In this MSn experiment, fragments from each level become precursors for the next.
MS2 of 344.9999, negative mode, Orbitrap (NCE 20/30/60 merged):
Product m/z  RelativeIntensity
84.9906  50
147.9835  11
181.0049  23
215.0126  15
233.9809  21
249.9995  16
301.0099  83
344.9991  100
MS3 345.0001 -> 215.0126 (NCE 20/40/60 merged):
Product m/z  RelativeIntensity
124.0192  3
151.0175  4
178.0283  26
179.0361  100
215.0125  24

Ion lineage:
C12H5ClF3N4O3- -(C2HF3O3)-> C10H4ClN4-
1. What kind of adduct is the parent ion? [M-H]-
2. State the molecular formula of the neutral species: C12H6ClF3N4O3
3. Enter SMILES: O=C(O)c1cnn(-c2nc3cc(OC(F)(F)F)c(Cl)cc3[nH]2)c1
